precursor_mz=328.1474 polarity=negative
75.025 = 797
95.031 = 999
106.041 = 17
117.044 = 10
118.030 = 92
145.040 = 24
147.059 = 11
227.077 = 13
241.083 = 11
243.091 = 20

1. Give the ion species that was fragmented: [M-H-H2O]-
2. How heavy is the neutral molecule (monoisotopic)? 347.1645
3. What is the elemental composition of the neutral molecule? C18H22FN3O3
4. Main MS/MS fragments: 95.031 C6H4F-, 75.025 C6H3-
5. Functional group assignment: amide; tertiary amine; benzene ring; furan; aryl fluoride
6. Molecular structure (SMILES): Cc1ccc(CN(C)C(=O)CN(C)C(C(N)=O)c2cccc(F)c2)o1
7. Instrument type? Bruker timsTOF Pro 2
8. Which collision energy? 60 eV
9. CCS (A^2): 180.8
